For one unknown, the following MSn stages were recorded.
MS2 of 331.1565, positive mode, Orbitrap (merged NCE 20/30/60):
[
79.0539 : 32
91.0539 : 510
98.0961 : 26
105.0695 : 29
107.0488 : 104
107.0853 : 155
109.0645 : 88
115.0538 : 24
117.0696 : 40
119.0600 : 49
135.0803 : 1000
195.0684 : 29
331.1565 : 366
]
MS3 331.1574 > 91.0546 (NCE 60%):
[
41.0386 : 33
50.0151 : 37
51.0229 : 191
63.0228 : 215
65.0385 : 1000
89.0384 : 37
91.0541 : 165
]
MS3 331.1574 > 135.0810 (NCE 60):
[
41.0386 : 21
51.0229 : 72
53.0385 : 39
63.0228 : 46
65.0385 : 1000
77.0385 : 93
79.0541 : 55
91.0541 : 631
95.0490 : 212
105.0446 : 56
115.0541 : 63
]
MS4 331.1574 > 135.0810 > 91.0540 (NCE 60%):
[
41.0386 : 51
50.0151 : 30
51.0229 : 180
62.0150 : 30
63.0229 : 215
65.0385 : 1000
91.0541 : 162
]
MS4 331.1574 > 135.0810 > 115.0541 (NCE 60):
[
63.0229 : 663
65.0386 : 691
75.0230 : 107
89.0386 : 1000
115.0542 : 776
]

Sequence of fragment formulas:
C19H24ClN2O+ -(C12H17ClN2O)-> C7H7+
C19H24ClN2O+ -(C10H13ClN2)-> C9H11O+ -(C2H4O)-> C7H7+
C19H24ClN2O+ -(C10H13ClN2)-> C9H11O+ -(H4O)-> C9H7+
Q: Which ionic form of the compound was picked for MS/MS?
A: [M+H]+
Q: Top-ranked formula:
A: C19H23ClN2O
Q: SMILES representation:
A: CCOc1ccccc1CN1CCN(c2ccc(Cl)cc2)CC1
